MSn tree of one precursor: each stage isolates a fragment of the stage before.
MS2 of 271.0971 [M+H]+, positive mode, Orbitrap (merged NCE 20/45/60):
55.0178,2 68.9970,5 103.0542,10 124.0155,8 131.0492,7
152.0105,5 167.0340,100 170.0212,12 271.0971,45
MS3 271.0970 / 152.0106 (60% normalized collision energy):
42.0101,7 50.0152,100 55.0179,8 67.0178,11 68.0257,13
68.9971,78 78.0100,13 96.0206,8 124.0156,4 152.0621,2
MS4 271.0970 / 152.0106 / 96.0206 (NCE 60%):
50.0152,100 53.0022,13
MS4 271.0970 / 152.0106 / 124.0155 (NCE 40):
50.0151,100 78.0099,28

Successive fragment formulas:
C16H15O4+, minus C9H11 gives C7H4O4+, minus C2O2 gives C5H4O2+
C16H15O4+, minus C9H11 gives C7H4O4+, minus CO gives C6H4O3+
1. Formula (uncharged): C16H14O4
2. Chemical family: Flavonoids / O-methylated flavonoids
3. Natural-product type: Shikimates and Phenylpropanoids > Flavonoids
4. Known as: Alpinetin
5. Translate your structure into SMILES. COc1cc(O)cc2c1C(=O)CC(c1ccccc1)O2
